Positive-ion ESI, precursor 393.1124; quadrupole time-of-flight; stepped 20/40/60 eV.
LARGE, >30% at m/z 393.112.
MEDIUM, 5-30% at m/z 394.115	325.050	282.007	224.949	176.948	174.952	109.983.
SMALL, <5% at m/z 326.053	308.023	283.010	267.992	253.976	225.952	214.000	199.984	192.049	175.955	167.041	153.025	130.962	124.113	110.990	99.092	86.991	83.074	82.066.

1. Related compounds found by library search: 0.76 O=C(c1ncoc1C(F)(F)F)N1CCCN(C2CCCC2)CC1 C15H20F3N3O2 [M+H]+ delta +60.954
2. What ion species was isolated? [M+H]+
3. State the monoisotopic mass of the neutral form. 392.1040
4. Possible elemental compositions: C18H26ClFO2S2 (+1.1 ppm), C16H22F2N2O3S2 (+2.9 ppm), C17H23F2O4PS (+7.3 ppm), C22H12N6O2 (+7.5 ppm), C14H19F6N2O2P (-9.5 ppm); 178 CHNOPSFCl formulas within 10 ppm
5. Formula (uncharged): C16H22F2N2O3S2
6. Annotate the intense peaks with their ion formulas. 325.050 C11H15F2N2O3S2+; 282.007 C9H10F2NO3S2+; 224.949 C6H3F2O3S2+; 176.948 C5H2FO2S2+; 174.952 C5H3O3S2+
7. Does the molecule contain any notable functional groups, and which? amide; sulfone; tertiary amine; thiophene
8. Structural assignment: O=C(c1sccc1S(=O)(=O)C(F)F)N1CCCN(C2CCCC2)CC1
